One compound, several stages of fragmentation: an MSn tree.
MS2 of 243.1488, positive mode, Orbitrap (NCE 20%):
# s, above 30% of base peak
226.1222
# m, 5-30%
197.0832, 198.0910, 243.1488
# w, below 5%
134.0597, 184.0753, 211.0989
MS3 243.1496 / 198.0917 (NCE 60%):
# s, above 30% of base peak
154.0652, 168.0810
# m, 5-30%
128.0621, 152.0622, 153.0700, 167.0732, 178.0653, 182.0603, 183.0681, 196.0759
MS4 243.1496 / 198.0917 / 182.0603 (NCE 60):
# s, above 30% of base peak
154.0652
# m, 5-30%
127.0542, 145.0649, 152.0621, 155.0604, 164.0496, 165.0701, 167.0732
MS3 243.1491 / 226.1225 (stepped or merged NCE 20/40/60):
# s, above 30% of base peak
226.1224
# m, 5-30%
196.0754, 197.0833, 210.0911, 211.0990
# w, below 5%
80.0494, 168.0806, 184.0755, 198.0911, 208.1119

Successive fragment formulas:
C15H19N2O+, minus C2H7N gives C13H12NO+, minus CH4 gives C12H8NO+
C15H19N2O+, minus H3N gives C15H16NO+
Adduct: [M+H]+
Formula: C15H18N2O
Smiles: CC=C1C2C=C(C)CC1(N)c1ccc(=O)[nH]c1C2
Name: Huperzine A
